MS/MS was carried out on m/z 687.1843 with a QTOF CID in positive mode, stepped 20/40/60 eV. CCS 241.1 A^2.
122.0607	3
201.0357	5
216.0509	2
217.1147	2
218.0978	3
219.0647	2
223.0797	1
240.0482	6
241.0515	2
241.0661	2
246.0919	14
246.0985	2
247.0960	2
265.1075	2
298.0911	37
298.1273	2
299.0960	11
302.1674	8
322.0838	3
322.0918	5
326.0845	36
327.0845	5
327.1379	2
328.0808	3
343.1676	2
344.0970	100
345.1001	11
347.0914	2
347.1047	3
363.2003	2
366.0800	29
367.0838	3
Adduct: [2M+H]+
Formula: C15H18FNO5S
Precursor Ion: C30H37F2N2O10S2+
Fragments: 298.0911 C14H17FNO3S+; 246.0919 C14H13FNO2+
Rdbe: 7
Groups: carboxylic acid, amide, sulfone, benzene ring, aryl fluoride
Smiles: CS(=O)(=O)Cc1ccc(F)cc1CNC(=O)C1(C(=O)O)CCC1
